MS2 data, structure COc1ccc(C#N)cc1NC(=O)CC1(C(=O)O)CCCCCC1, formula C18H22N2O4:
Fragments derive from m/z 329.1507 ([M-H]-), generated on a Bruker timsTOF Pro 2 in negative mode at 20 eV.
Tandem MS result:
peak_mz | intensity
:--- | :---
329.151 | 59
311.140 | 6
181.087 | 68
147.057 | 100
132.033 | 57
Collision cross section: 179.5
